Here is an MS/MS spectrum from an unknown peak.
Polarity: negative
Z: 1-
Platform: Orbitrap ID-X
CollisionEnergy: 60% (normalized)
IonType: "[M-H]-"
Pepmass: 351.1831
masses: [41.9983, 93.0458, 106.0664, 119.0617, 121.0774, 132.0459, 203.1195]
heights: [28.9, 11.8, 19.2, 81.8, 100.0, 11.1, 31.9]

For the [M-H]- case the neutral comes to 351.1831 + 1.0073 = 352.1904 Da.
Only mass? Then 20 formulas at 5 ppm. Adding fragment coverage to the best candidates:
C20H24N4O2 +1.3 ppm, 100%
C17H25FN4O3 -2.0 ppm, 100%
C10H22F2N10O2 +2.4 ppm, 96%
C18H29N2O3P -3.4 ppm, 100%
C19H29ClN2O2 -3.9 ppm, 100%
Parsimony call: C20H24N4O2 (+1.3 ppm, RDBE 11) beats C17H25FN4O3, which covers the fragments equally but needs more heteroatom kinds.
Interpretation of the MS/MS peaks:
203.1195 C12H15N2O-, loss of C8H8N2O
132.0459 C8H6NO-, loss of C12H17N3O
121.0774 C7H9N2-, loss of C13H14N2O2
119.0617 C7H7N2-, loss of C13H16N2O2
106.0664 C7H8N-, loss of C13H15N3O2
93.0458 C5H5N2-, loss of C15H18N2O2
41.9983 CNO-, loss of C19H23N3O; cyanate
Candidate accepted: Cc1ccc(C(=O)NCC2CC2)cc1NC(=O)c1cnn2c1CCCC2, C20H24N4O2.
